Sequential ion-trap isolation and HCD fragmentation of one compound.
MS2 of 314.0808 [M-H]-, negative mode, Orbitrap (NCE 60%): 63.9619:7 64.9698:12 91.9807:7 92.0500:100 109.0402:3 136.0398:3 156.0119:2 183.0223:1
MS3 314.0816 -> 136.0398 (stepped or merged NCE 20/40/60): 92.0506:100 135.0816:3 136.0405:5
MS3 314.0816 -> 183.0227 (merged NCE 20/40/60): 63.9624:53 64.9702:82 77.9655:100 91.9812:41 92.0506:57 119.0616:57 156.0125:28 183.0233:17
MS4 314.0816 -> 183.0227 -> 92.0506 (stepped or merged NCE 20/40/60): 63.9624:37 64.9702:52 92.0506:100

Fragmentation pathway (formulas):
C12H16N3O5S- -(C5H10N2O3S)-> C7H6NO2-
C12H16N3O5S- -(C5H9NO3)-> C7H7N2O2S- -(CHNO2S)-> C6H6N-
Neutral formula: C12H17N3O5S
SMILES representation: O=C(O)c1cccc(CCNS(=O)(=O)N2CCOCC2)n1
